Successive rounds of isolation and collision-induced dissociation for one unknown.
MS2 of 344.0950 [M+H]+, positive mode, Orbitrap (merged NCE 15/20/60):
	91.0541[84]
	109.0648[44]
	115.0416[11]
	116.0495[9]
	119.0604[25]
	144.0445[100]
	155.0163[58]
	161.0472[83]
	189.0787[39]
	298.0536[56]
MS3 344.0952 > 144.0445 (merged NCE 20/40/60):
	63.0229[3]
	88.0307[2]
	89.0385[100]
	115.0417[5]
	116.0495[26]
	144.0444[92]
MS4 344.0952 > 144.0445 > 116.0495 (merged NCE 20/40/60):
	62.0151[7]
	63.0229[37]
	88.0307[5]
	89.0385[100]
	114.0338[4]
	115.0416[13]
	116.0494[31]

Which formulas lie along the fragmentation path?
C18H18NO4S+ -(C9H12O3S)-> C9H6NO+ -(CO)-> C8H6N+
1. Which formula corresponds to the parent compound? C18H17NO4S
2. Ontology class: Indolecarboxylic acids and derivatives
3. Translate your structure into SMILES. CCOC(=O)c1cc2ccccc2n1S(=O)(=O)c1ccc(C)cc1
4. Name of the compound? NOD-IN-1
